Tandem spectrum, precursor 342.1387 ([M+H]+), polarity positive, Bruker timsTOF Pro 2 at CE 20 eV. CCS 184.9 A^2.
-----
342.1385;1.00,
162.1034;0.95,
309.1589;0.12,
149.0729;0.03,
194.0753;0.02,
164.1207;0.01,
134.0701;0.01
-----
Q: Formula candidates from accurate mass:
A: C17H19N5OS (+1.1 ppm), C21H21ClFN (-9.5 ppm), C9H20FN7O4S (+9.6 ppm); 54 CHNOPSFCl formulas within 10 ppm
Q: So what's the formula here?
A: C17H19N5OS
Q: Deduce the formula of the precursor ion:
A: C17H20N5OS+
Q: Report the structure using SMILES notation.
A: COc1ccc2nc(SCc3nnc(C4CC4)n3C3CC3)[nH]c2c1
